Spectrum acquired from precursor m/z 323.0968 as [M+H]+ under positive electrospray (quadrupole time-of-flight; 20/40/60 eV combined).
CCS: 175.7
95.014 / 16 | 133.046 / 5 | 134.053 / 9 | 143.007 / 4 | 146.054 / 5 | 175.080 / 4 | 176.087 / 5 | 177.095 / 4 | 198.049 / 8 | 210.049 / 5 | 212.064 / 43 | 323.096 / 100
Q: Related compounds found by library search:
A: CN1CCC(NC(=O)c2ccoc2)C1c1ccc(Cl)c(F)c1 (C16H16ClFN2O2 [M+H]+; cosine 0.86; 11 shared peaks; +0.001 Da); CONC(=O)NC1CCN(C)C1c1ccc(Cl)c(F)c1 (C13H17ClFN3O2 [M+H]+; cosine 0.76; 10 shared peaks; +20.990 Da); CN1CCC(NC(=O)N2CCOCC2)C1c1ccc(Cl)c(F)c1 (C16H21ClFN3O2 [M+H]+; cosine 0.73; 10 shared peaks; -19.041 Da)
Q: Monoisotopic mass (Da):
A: 322.0884
Q: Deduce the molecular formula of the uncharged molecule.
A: C16H16ClFN2O2
Q: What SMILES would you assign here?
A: o1cccc1C(=O)NC1CCN(C)C1c1ccc(Cl)c(F)c1
